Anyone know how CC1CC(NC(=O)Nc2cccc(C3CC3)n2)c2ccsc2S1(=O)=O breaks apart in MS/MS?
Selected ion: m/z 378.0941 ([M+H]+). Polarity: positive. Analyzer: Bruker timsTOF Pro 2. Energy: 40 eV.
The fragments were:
[91.0546,5%],[97.0108,2%] = C5H5S+,[107.0608,2%] = C6H7N2+,[117.0576,3%] = C8H7N+,[118.0656,13%] = C8H8N+,[135.0269,8%] = C8H7S+,[135.0922,31%] = C8H11N2+,[136.0347,33%] = C8H8S+,[137.0419,19%] = C8H9S+,[156.9783,7%] = C6H5OS2+,[161.0716,100%] = C9H9N2O+,[178.0978,15%] = C9H12N3O+
Collision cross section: 183.3
